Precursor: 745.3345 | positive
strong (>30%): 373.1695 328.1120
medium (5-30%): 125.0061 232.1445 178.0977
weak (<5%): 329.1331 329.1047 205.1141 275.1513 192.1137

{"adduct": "[2M+H]+", "formula": "C19H24N4O2S", "fragments": "373.1695 C19H25N4O2S+; 232.1445 C13H18N3O+; 178.0977 C9H12N3O+; 125.0061 C6H5OS+", "groups": "amide; pyridine; piperidine; thiophene", "smiles": "CCNC(=O)c1ccc(N2CCC(NC(=O)c3ccc(C)s3)CC2)nc1", "instrument": "Bruker timsTOF Pro 2", "collision_energy": "stepped 20/40/60 eV", "ccs": "274.7"}
